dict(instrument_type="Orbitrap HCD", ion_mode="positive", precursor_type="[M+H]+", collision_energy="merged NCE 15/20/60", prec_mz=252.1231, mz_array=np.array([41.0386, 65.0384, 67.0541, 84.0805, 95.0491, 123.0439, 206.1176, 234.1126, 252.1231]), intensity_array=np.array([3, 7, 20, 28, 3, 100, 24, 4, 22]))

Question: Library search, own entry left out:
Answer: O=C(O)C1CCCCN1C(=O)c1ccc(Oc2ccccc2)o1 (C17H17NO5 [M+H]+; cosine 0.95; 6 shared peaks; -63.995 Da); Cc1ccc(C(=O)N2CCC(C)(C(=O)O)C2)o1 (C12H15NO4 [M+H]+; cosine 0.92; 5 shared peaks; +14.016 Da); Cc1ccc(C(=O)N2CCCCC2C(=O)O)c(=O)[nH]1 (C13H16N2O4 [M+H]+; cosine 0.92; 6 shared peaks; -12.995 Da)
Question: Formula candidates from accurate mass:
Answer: C13H17NO4 (+0.3 ppm), C11H19F2NOS (+1.1 ppm), C8H18ClN5O2 (+3.7 ppm), C10H18FNO5 (-4.3 ppm), C7H18N5O3P (+4.4 ppm)
Question: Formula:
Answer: C13H17NO4
Question: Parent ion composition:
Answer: C13H18NO4+
Question: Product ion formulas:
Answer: 206.1176 C12H16NO2+; 123.0439 C7H7O2+; 84.0805 C5H10N+; 67.0541 C5H7+; 65.0384 C5H5+
Question: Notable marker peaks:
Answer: 84.0805 = tetrahydropyridinium (piperidine type)
Question: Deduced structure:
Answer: C(=O)(c1oc(C)cc1C)N1CCCCC1C(=O)O
